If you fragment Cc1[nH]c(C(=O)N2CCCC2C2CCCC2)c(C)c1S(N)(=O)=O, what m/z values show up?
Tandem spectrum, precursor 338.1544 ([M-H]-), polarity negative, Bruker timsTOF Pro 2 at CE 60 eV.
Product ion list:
77.966 75 NO2S-
79.982 3 H2NO2S-
92.051 7 C6H6N-
94.067 100 C6H8N-
121.052 4 C7H7NO-
137.072 15 C7H9N2O-
172.031 5 C6H8N2O2S-
259.182 25 C16H23N2O-
CCS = 183.9
